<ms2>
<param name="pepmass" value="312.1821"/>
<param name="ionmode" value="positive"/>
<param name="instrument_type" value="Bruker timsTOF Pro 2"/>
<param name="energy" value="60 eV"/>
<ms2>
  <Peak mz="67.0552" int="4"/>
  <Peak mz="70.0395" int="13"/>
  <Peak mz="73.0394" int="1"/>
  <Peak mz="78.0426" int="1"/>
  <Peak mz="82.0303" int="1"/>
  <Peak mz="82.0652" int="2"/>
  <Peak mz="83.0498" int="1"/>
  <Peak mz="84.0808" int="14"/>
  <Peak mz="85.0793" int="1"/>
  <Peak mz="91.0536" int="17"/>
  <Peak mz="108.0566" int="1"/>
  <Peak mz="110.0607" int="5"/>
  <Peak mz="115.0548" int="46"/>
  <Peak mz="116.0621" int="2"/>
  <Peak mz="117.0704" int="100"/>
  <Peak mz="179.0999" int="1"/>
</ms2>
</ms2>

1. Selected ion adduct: [M+H]+
2. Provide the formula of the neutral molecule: C17H21N5O
3. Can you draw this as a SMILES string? C1CC(n2cncn2)CCN1C(=O)NC1CCc2ccccc21
